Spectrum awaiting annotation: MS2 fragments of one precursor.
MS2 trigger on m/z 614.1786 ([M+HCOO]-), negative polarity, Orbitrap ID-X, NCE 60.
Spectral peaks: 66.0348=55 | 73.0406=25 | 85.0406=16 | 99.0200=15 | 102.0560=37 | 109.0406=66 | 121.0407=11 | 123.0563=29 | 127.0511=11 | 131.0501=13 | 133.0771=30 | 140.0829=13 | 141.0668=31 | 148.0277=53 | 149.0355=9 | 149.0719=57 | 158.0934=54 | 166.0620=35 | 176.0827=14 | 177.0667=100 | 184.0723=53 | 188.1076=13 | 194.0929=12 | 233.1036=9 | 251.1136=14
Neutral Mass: 569.1808
Formula: C25H33Cl2N5O6
Rdbe: 11
Class: Organic acids and derivatives > Peptidomimetics > Hybrid peptides
Np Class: Amino acids and Peptides > Oligopeptides
Smiles: CCC1NC(=O)C2C(Cl)C(Cl)CN2C(=O)C(CC)NC(=O)CC(c2ccccc2)NC(=O)C(CO)NC1=O
Name: actinc
Main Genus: Aster
